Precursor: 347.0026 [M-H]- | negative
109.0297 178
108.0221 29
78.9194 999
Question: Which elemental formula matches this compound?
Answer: C15H13BrN2O3
Question: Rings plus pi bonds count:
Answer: 10
Question: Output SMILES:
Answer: O=C(NCC1COc2ccccc2O1)c1ccncc1Br
Question: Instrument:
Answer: Bruker timsTOF Pro 2
Question: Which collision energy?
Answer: 40 eV
Question: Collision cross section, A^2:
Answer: 171.6
